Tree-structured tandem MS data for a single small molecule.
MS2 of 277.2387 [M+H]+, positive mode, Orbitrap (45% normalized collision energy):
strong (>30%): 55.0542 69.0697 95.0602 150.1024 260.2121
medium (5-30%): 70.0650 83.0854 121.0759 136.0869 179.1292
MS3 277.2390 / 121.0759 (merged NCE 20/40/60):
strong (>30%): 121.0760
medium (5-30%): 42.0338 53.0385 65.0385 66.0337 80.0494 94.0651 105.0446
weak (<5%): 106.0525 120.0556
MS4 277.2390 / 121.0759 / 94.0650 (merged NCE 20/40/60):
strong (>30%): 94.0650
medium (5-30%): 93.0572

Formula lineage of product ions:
C16H29N4+, minus C9H20N2 gives C7H9N2+, minus CHN gives C6H8N+
{"formula": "C16H28N4", "smiles": "CC(C)(CCN1CC(N)C(c2cnn(C)c2)C1)C1CC1"}
